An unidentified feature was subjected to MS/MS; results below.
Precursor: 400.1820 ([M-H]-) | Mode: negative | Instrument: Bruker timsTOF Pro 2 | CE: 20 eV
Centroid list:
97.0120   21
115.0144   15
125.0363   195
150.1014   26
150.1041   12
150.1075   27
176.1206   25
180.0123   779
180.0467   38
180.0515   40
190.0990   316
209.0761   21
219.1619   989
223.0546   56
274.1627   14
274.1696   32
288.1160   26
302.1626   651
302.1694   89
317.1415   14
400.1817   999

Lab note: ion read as [M-H]-, so M = 400.1820 + 1.0073 = 401.1893 Da.
Formula: C20H27N5O2S, +1.8 ppm, RDBE 10 (one of 83 candidates at 10 ppm).
What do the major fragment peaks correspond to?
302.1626 C15H20N5O2-, loss of C5H6S
223.0546 C10H11N2O2S-, loss of C10H15N3
219.1619 C12H19N4-, loss of C8H7NO2S
190.0990 C10H12N3O-, loss of C10H14N2OS
180.0123 C8H6NO2S-, loss of C12H20N4
125.0363 C5H5N2O2-, loss of C15H21N3S
With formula C20H27N5O2S, the structure that explains the spectrum is N1(C(=O)CNC(=O)c2ccc(C)s2)CCN(c2cc(C)nc(C(C)C)n2)CC1.
